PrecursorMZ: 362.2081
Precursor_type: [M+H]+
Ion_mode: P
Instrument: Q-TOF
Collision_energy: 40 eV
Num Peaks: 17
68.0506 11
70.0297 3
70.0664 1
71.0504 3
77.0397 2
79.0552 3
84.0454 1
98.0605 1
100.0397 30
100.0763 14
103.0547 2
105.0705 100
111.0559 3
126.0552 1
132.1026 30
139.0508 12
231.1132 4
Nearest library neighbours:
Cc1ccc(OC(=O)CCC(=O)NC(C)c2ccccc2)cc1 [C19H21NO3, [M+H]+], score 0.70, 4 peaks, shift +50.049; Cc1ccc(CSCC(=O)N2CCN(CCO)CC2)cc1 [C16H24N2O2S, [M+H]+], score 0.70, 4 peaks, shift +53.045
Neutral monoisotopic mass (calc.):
361.2002
Suggest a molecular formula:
C19H27N3O4
Top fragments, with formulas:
231.1132 C13H15N2O2+; 139.0508 C6H7N2O2+; 132.1026 C6H14NO2+; 105.0705 C8H9+; 100.0763 C5H10NO+; 100.0397 C4H6NO2+; 68.0506 C4H6N+
Structural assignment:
COC1CN(C(=O)NC2CCN(Cc3ccc(C)cc3)C2=O)CC1OC
